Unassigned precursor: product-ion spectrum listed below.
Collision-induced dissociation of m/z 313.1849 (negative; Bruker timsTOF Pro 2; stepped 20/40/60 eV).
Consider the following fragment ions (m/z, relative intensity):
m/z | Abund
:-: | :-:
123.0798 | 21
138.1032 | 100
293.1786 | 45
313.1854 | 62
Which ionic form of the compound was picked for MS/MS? [M-H]-
What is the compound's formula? C15H24F2N4O
Any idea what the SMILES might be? Cn1cc(NC(=O)NCCC2CCC(F)(F)C2)c(C(C)C)n1
